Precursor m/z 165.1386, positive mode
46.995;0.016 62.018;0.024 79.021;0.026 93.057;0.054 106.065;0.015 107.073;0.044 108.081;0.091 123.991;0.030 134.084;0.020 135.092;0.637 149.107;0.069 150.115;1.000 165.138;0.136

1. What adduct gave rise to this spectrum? [M+H]+
2. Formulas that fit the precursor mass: C10H16N2 (-0.2 ppm)
3. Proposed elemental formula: C10H16N2
4. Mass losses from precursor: CH3 (a methyl radical) to 150.115
5. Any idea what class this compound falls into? Organic nitrogen compounds > Organonitrogen compounds > Amines
6. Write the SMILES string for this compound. CN(C)c1ccc(N(C)C)cc1
7. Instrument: Orbitrap ID-X
8. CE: merged NCE 20/30/60
